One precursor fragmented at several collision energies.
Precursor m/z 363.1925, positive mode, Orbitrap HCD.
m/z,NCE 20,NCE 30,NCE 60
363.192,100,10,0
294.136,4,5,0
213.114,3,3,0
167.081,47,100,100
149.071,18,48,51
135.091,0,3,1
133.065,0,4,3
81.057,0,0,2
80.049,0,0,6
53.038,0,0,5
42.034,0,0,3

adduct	[M+H]+
fragments	149.071 C8H9N2O+
formula	C20H22N6O
smiles	C1CCCN1c1nc2ccccc2nc1NC(=O)c1cc(C2CC2)n(C)n1
